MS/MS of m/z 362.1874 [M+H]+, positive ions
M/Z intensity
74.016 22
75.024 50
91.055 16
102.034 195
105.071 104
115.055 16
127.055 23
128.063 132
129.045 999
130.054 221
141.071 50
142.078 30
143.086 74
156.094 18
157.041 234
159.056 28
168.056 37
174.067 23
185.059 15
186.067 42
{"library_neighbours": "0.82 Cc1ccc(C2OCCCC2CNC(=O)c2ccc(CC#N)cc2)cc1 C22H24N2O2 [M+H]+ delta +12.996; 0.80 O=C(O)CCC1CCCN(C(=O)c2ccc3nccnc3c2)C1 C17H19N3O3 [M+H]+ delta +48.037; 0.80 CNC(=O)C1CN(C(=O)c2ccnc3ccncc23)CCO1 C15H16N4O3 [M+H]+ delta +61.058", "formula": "C22H23N3O2", "groups": "amide; benzene ring; pyridine", "name": "N-{[2-(4-methylphenyl)oxan-3-yl]methyl}-1,6-naphthyridine-4-carboxamide", "smiles": "Cc1ccc(C2OCCCC2CNC(=O)c2ccnc3ccncc23)cc1", "instrument": "Bruker timsTOF Pro 2", "collision_energy": "60 eV", "ccs": "187.9"}
